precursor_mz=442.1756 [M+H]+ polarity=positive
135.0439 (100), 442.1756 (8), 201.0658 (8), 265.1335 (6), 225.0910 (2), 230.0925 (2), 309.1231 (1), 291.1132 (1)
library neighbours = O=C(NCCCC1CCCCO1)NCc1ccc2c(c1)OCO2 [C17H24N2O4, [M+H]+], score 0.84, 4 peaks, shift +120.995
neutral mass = 441.1689
formula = C26H23N3O4
fragments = 265.1335 C17H17N2O+; 201.0658 C11H9N2O2+; 135.0439 C8H7O2+
smiles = O=C(NCc1ccc2c(c1)OCO2)c1cn(Cc2ccccc2)nc1OCc1ccccc1
instrument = Orbitrap ID-X
collision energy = NCE 15%
